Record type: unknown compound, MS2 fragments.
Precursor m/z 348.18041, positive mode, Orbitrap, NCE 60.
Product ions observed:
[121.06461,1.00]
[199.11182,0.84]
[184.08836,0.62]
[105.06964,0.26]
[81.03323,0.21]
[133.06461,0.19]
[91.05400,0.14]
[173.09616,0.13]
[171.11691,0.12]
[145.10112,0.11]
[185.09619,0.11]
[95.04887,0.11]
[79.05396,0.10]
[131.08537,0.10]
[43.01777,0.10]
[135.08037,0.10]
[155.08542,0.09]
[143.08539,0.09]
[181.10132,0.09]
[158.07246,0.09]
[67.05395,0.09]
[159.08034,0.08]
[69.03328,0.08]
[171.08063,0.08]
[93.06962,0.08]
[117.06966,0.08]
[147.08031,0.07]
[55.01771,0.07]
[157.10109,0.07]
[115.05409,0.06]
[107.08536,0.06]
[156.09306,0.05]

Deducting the [M+NH4]+ adduct from the precursor gives 348.18041 - 18.0338 = 330.1466 Da.
26 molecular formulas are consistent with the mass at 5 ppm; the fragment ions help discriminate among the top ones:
C19H22O5 -0.4 ppm, 100%
C10H16F2N10O -3.3 ppm, 100%
C20H23FOS +3.7 ppm, 100%
C20H18N4O -4.5 ppm, 100%
Equal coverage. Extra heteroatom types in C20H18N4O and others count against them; C19H22O5 stands (-0.4 ppm, RDBE 9).
Fragment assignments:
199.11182 C14H15O+, loss of C5H11NO4
184.08836 C13H12O+, loss of C6H14NO4
133.06461 C9H9O+, loss of C10H17NO4
121.06461 C8H9O+, loss of C11H17NO4
105.06964 C8H9+, loss of C11H17NO5
91.05400 C7H7+, loss of C12H19NO5
81.03323 C5H5O+, loss of C14H21NO4
Solution: 5'-(furan-3-yl)-4a-hydroxy-4,7-dimethylspiro[5,6,7,8a-tetrahydro-1H-naphthalene-8,3'-oxolane]-2,2'-dione (C19H22O5), SMILES C1(C)CCC2(O)C(C)=CC(=O)CC2C12CC(c1ccoc1)OC2=O.
Configuration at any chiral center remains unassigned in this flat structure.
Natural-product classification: Terpenoids > Diterpenoids
Reported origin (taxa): Croton schiedeanus
